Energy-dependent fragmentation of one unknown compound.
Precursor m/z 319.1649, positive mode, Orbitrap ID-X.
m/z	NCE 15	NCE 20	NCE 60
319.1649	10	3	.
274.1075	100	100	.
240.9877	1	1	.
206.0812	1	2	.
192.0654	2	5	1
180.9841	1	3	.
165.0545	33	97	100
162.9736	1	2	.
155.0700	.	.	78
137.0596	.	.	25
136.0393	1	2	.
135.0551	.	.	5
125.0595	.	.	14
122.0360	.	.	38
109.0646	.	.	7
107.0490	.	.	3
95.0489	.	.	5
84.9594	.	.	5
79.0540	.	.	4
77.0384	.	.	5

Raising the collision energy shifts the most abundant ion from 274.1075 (C15H16NO4+) to 165.0545 (C9H9O3+).
adduct	[M+H]+
fragments	274.1075 C15H16NO4+; 165.0545 C9H9O3+; 137.0596 C8H9O2+; 125.0595 C7H9O2+; 122.0360 C7H6O2+
formula	C17H22N2O4
smiles	COc1cc(OC)cc(C(=O)NCC(c2ccco2)N(C)C)c1
